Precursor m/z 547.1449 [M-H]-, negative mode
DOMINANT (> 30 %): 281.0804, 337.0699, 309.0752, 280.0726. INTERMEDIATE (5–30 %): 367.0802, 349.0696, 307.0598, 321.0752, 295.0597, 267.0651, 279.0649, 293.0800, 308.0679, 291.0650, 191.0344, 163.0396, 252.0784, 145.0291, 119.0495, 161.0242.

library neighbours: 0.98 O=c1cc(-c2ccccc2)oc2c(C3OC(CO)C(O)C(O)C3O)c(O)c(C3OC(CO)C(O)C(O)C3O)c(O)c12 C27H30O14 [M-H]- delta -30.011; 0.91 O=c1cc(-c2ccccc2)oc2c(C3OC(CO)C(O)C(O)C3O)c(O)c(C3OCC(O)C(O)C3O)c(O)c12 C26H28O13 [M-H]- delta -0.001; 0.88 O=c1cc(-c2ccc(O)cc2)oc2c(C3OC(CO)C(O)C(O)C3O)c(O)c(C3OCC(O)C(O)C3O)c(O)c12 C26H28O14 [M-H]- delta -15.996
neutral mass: 548.1530
candidate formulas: C18H23F3N10O5S (-0.7 ppm), C19H30F6O9S (+1.3 ppm), C26H28O13 (-1.5 ppm); 335 CHNOPSFCl formulas within 5 ppm
formula: C26H28O13
precursor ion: C26H27O13-
fragments: 367.0802 C20H15O7-; 349.0696 C20H13O6-; 337.0699 C19H13O6-; 321.0752 C19H13O5-; 309.0752 C18H13O5-; 307.0598 C18H11O5-; 281.0804 C17H13O4-; 280.0726 C17H12O4-
rdbe: 13
class: Flavonoids / Flavonoid glycosides
np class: Shikimates and Phenylpropanoids / Flavonoids / Flavones
smiles: O=c1cc(-c2ccccc2)oc2c(C3OCC(O)C(O)C3O)c(O)c(C3OC(CO)C(O)C(O)C3O)c(O)c12
name: Chrysin 6-C-glucoside 8-C-arabinoside
main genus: Scutellaria
instrument: Orbitrap ID-X
collision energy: NCE 60%
